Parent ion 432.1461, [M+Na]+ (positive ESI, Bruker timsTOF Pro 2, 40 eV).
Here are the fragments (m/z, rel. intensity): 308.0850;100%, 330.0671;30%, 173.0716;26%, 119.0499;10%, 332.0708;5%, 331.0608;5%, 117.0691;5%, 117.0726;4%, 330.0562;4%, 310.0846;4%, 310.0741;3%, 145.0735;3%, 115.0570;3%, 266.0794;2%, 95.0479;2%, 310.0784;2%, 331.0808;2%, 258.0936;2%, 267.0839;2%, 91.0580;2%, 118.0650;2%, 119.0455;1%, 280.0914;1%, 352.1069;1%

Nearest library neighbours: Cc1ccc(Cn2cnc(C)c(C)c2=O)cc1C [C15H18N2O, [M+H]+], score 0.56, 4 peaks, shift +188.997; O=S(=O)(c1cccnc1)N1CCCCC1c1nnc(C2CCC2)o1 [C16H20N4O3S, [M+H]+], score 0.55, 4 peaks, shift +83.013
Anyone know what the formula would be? C21H23N5O2S
Give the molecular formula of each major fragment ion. 330.0671 C17H13N3NaOS+, 310.0741 C13H13N5NaOS+, 308.0850 C17H14N3OS+
Structure, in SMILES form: c1ccc(-n2c(SCC(=O)NC(=O)NC(C)C)nnc2-c2cccc(C)c2)cc1
